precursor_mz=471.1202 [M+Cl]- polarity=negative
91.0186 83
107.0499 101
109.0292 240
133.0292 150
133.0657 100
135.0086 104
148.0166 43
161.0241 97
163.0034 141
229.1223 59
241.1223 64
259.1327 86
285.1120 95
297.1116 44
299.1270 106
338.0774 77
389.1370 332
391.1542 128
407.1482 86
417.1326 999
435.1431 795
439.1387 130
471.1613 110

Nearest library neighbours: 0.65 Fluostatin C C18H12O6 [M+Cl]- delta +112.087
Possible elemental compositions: C12H27Cl2FN8O4 (-1.9 ppm), C19H17FN10O2 (-2.7 ppm), C17H16F4N10 (+2.9 ppm), C25H24O7 (-3.2 ppm); 113 CHNOPSFCl formulas within 5 ppm
So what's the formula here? C25H24O7
Losses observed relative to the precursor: ClH (hydrogen chloride) to 435.1431
NP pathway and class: Shikimates and Phenylpropanoids; Isoflavonoids; Coumaronochromones
Annotation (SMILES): CC(C)=CCc1c2c(c(O)c3c1OC1Oc4cc(O)ccc4C1(O)C3=O)C=CC(C)(C)O2
Give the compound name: Erysenegalensein J
Biological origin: Erythrina senegalensis
MS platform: Orbitrap ID-X, MSn scans merged into one pseudo-MS2
Energy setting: NCE 20/30/40/60 merged
